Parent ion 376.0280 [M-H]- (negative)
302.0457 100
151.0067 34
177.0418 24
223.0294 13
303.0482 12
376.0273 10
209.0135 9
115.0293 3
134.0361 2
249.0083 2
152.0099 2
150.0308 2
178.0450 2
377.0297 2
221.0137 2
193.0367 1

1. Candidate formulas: C15H12ClN5O3S (+0.9 ppm), C13H13F6NOS2 (+2.7 ppm), C10H18Cl2F4NO3P (+4.1 ppm), C12H15F4NO4S2 (-6.9 ppm); 165 CHNOPSFCl formulas within 10 ppm
2. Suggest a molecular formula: C15H12ClN5O3S
3. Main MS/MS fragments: 223.0294 C8H7N4O2S-, 209.0135 C7H5N4O2S-, 177.0418 C7H5N4O2-
4. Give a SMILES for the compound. c1(=O)[nH]c(SCC(=O)Nc2cccc(Cl)c2)nc2nc(O)c(C)nc12
5. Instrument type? Bruker timsTOF Pro 2
6. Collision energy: 20/40/60 eV combined
7. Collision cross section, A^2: 185.0
